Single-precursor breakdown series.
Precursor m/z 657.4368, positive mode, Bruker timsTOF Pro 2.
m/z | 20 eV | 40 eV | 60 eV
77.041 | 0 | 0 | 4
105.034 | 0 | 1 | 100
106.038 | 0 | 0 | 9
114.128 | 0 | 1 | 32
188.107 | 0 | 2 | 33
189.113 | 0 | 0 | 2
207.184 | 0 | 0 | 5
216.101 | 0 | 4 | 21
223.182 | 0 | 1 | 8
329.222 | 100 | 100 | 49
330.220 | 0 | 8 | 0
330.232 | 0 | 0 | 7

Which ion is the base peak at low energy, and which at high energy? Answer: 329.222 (C20H29N2O2+) and 105.034 (C7H5O+), respectively.
ADDUCT: [2M+H]+
FORMULA: C20H28N2O2
NAME: 1-benzoyl-4-(2-ethyl-4-methylpyrrolidine-1-carbonyl)piperidine
SMILES: CCC1CC(C)CN1C(=O)C1CCN(C(=O)c2ccccc2)CC1
